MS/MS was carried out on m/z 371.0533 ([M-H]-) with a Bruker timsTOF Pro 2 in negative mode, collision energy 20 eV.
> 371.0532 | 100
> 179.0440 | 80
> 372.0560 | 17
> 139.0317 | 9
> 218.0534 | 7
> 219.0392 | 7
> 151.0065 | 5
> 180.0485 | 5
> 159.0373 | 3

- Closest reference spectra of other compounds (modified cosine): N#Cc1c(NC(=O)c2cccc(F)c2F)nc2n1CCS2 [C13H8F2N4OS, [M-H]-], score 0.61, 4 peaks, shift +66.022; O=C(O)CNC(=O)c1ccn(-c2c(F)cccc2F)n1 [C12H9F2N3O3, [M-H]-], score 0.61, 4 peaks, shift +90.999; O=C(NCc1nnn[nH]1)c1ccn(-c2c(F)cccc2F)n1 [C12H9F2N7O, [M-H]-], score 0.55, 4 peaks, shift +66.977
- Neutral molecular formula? C15H12ClF3N4O2
- Which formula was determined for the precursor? C15H11ClF3N4O2-
- Structure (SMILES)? n1nc(Cn2cc(CCO)c(C(F)(F)F)n2)oc1-c1cccc(Cl)c1
